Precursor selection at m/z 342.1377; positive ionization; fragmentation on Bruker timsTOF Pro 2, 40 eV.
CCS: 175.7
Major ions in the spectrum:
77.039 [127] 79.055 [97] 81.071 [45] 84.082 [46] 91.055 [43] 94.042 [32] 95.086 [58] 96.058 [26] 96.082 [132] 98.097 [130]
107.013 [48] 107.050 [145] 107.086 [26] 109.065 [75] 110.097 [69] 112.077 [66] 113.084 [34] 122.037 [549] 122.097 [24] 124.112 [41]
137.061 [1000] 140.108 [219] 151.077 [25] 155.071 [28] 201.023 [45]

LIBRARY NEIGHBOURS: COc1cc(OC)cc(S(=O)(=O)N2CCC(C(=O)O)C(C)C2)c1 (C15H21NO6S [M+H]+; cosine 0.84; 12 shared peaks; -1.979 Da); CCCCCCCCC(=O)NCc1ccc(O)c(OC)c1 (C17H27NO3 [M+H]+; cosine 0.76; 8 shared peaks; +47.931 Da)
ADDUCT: [M+H]+
NEUTRAL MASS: 341.1297
FORMULA: C16H23NO5S
FRAGMENTS: 140.108 C8H14NO+, 137.061 C8H9O2+, 122.037 C7H6O2+, 107.050 C7H7O+, 98.097 C6H12N+, 96.082 C6H10N+, 79.055 C6H7+, 77.039 C6H5+
DIAGNOSTIC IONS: 77.039 = phenyl
SMILES: COc1cc(OC)cc(S(=O)(=O)N2CCCC3(CCOC3)C2)c1
